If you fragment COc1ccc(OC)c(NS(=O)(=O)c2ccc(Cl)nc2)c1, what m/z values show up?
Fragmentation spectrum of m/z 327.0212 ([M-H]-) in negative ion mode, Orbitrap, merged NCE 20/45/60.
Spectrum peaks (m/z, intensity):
mz,intensity
95.0132,3
111.9954,5
175.9571,6
205.0164,13
206.0004,16
232.0035,3
233.0114,14
247.0271,6
296.9734,100
311.9965,14
327.0197,97
